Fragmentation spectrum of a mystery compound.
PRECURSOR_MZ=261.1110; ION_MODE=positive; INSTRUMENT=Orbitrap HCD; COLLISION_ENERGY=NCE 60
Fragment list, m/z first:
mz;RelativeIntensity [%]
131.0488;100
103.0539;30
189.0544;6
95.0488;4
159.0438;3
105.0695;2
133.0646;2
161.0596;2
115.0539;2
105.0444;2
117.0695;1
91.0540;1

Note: [M+H-H2O]+ assumed; M = 261.1110 + 17.0033 = 278.1143 Da.
My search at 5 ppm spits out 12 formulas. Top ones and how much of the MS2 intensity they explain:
C9H19N4O4P -0.4 ppm, 34%
C8H15FN6O4 +1.5 ppm, 100%
C13H20F2O2S -3.3 ppm, 30%
C15H18O5 -4.1 ppm, 99%
C13H17F3O3 +4.7 ppm, 26%
Coverage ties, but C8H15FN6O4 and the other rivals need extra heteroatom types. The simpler C15H18O5 is right (-4.1 ppm; RDBE 7).
Interpreting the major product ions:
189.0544 C11H9O3+, loss of C4H8O
131.0488 C9H7O+, loss of C6H10O3
103.0539 C8H7+, loss of C7H10O4
Bond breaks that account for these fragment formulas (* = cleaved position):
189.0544 *Cc1c(OC)ccc2ccc(=O)oc12
Which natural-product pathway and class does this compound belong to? Shikimates and Phenylpropanoids / Coumarins / Simple coumarins
The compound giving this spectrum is Meranzin, C15H18O5, SMILES COc1ccc2ccc(=O)oc2c1CC(O)C(C)(C)O.
